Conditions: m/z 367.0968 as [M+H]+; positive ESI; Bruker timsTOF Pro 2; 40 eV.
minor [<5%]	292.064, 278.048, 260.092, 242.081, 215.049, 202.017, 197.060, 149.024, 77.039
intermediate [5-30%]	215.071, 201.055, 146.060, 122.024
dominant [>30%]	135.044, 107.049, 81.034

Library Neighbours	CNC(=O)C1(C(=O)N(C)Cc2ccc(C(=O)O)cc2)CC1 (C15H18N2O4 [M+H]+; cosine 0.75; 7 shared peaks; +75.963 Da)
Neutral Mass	366.0886
Formula	C16H18N2O6S
Fragments	260.092 C14H14NO4+, 242.081 C14H12NO3+, 202.017 C7H8NO4S+, 146.060 C9H8NO+, 135.044 C8H7O2+, 122.024 C6H4NO2+, 107.049 C7H7O+, 81.034 C5H5O+
Diagnostic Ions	77.039 = phenyl
Groups	carboxylic acid, amide, sulfonamide, benzene ring, furan
Name	4-({1-[5-(methanesulfonamidomethyl)furan-2-yl]-N-methylformamido}methyl)benzoic acid
Smiles	CN(Cc1ccc(C(=O)O)cc1)C(=O)c1ccc(CNS(C)(=O)=O)o1
